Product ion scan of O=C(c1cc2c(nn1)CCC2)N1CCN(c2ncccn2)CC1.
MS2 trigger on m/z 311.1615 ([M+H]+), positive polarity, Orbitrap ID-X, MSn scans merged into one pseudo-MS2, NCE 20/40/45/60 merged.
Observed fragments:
#MZ	Height	label
65.0385	4
69.0333	4	C4H5O+
80.0493	13	C5H6N+
81.0446	3	C4H5N2+
92.0493	8
95.0603	12	C5H7N2+
96.0555	7	C4H6N3+
97.0395	21
119.0602	6	C7H7N2+
122.0711	100	C6H8N3+
132.0555	5	C7H6N3+
134.0712	4	C7H8N3+
135.0917	5	C8H11N2+
149.0820	7	C7H9N4+
161.0821	23	C8H9N4+
163.0865	12
165.0658	7
190.0974	34	C10H12N3O+
201.1135	31	C11H13N4+
311.1614	58	C16H19N6O+
